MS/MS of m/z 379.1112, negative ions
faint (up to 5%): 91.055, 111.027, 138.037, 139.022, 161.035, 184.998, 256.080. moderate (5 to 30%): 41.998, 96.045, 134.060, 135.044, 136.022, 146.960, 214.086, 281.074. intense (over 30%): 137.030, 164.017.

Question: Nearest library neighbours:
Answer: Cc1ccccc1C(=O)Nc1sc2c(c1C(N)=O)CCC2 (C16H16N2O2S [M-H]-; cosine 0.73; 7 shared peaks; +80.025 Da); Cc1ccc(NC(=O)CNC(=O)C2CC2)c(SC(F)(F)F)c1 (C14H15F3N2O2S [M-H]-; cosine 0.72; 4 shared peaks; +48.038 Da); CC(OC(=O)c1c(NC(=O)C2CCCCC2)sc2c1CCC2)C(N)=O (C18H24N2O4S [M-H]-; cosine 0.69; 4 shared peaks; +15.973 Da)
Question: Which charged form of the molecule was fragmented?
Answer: [M-H]-
Question: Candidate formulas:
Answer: C12H26ClFN2O6S (+0.2 ppm), C21H20N2O3S (-2.6 ppm), C15H25ClF4O2S (-4.0 ppm); 76 CHNOPSFCl formulas within 5 ppm
Question: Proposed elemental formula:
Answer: C21H20N2O3S
Question: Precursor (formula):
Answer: C21H19N2O3S-
Question: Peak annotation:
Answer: 164.017 C8H6NOS-, 137.030 C7H7NS-, 136.022 C7H6NS-
Question: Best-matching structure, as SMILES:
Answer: Cc1ccccc1C(=O)Nc1sc2c(c1C(=O)NCc1ccco1)CCC2
Question: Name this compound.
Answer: N-(2-furylmethyl)-2-[(2-methylbenzoyl)amino]-5,6-dihydro-4H-cyclopenta[b]thiophene-3-carboxamide
Question: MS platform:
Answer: Orbitrap ID-X
Question: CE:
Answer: NCE 60%
